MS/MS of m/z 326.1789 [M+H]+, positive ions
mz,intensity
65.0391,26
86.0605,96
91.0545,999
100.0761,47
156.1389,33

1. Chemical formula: C17H27NO3S
2. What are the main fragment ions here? 156.1389 C9H18NO+, 100.0761 C5H10NO+, 91.0545 C7H7+, 86.0605 C4H8NO+
3. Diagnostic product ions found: 100.0761 = methylene-morpholinium; 91.0545 = benzyl/tropylium
4. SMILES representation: CC(C)(C)C1CN(CCS(=O)(=O)Cc2ccccc2)CCO1
5. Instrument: Bruker timsTOF Pro 2
6. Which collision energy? 60 eV
7. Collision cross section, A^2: 177.9
